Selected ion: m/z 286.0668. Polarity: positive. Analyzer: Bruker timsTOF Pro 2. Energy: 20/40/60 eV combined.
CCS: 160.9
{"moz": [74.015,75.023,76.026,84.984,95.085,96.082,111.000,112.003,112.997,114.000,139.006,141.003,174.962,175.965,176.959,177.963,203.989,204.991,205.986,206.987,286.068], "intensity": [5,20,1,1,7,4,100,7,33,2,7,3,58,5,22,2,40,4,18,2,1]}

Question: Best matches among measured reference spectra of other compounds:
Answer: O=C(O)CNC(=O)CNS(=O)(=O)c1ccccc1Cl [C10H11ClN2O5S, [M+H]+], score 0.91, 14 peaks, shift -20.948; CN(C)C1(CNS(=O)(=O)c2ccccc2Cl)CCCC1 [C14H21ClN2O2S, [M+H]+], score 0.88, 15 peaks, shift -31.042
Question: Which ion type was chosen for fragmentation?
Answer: [M+H]+
Question: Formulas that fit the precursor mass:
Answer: C13H16ClNO2S (+1.7 ppm), C8H8FN7O4 (-9.3 ppm), C9H20NO3PS2 (-9.5 ppm); 41 CHNOPSFCl formulas within 10 ppm
Question: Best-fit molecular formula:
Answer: C13H16ClNO2S
Question: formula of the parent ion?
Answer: C13H17ClNO2S+
Question: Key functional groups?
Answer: sulfonamide; benzene ring; aryl chloride
Question: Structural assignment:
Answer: CC1=C(C)CN(S(=O)(=O)c2ccc(Cl)cc2)CC1
